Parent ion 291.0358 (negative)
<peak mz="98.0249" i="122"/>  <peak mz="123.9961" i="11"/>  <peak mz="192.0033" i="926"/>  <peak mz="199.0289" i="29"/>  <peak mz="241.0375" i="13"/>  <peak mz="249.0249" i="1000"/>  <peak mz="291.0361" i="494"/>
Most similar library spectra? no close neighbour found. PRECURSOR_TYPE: [M-H]-. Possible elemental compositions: C8H14F2O7S (+0.8 ppm), C11H11ClF2N2O3 (+1.5 ppm), C20H5FN2 (-2.1 ppm), C12H18ClO2PS (-7.8 ppm), C19H10ClF (-8.3 ppm); 65 CHNOPSFCl formulas within 10 ppm. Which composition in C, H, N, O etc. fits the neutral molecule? C11H11ClF2N2O3. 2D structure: CC(=O)NCC(=O)Nc1ccc(Cl)c(OC(F)F)c1. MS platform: Bruker timsTOF Pro 2. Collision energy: 20 eV. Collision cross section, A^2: 161.2.
